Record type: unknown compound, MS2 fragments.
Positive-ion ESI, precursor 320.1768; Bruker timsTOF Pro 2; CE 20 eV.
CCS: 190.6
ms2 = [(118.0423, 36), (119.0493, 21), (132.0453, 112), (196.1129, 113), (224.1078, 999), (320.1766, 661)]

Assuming [M+H]+, subtracting the adduct gives 320.1768 - 1.0073 = 319.1695 Da for the neutral.
10 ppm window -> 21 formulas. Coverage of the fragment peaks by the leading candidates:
C12H23ClFN7 +2.4 ppm, 98%
C20H21N3O +3.3 ppm, 100%
C10H19F2N9O +4.6 ppm, 91%
Assigned: C20H21N3O; ppm error +3.3; rings + double bonds 12.
Proposed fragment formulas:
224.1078 C15H14NO+, loss of C5H8N2
196.1129 C14H14N+, loss of C6H8N2O
132.0453 C8H6NO+, loss of C12H16N2
Substructure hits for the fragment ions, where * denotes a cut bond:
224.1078 *Cc1ccc(C(=O)Nc2cccc(C)c2)cc1
132.0453 *C(=O)Nc1cccc(C)c1
It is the C20H21N3O compound drawn as Cc1cccc(NC(=O)c2ccc(Cn3nc(C)cc3C)cc2)c1.
